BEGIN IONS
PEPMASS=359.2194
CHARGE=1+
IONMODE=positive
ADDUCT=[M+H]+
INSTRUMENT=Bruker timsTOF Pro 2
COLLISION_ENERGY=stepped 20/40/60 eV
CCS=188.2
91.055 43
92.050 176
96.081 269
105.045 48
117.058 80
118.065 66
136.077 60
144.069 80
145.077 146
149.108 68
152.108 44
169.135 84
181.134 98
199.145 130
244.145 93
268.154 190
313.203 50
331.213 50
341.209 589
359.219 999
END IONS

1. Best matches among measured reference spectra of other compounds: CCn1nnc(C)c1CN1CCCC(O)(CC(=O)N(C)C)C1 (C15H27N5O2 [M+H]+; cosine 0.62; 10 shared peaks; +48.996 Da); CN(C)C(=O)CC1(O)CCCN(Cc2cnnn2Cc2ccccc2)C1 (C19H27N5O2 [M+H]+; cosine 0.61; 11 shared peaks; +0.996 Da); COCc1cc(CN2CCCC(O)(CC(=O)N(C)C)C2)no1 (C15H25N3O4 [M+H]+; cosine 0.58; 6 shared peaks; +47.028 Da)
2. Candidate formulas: C18H26N6O2 (+1.1 ppm), C15H27FN6O3 (-2.1 ppm), C12H31ClN6O4 (+7.2 ppm), C17H33F3O2S (-9.0 ppm), C15H27F5N4 (-9.7 ppm); 41 CHNOPSFCl formulas within 10 ppm
3. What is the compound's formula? C18H26N6O2
4. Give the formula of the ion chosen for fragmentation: C18H27N6O2+
5. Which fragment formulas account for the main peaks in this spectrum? 341.209 C18H25N6O+, 199.145 C10H19N2O2+, 181.134 C10H17N2O+, 169.135 C9H17N2O+, 149.108 C9H13N2+, 136.077 C8H10NO+, 96.081 C6H10N+, 92.050 C6H6N+
6. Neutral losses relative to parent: H2O (water) to 341.209
7. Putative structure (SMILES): c1(Cn2cc(CN3CCCC(O)(CC(=O)N(C)C)C3)nn2)cccnc1
